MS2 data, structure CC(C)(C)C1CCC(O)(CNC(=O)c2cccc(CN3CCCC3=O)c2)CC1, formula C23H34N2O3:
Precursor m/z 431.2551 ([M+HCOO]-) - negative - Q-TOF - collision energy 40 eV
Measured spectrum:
146.061	76	C9H8NO-
174.093	131	C11H12NO-
217.098	74	C12H13N2O2-
231.114	253	C13H15N2O2-
367.238	41	C23H31N2O2-
385.249	999	C23H33N2O3-
CCS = 213.2
